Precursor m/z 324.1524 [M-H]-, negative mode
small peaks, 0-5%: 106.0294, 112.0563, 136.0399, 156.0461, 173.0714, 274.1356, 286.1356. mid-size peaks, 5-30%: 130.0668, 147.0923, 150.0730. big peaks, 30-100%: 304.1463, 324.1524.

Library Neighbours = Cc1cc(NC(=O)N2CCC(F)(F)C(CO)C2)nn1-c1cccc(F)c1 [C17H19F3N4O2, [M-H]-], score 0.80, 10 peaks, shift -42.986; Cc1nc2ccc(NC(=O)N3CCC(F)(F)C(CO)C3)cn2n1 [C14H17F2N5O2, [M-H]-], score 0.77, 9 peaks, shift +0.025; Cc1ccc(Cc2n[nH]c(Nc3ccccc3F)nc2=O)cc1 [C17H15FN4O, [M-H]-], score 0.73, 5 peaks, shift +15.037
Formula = C16H21F2N3O2
Neutral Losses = FH (hydrogen fluoride) to 304.1463
Smiles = O=C(Nc1cnc2c(c1)CCCC2)N1CCC(F)(F)C(CO)C1
Instrument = Orbitrap ID-X
Collision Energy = 20% (normalized)
